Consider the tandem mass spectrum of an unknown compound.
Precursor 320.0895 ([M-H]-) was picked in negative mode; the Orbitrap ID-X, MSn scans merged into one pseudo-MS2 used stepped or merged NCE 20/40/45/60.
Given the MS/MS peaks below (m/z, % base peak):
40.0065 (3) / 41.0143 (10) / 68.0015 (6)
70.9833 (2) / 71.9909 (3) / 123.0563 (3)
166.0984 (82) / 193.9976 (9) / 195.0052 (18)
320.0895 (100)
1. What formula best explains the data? C15H19N3OS2
2. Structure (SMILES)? Cc1ccc(-c2csc(NC(=O)CCC3CCNC3)n2)s1
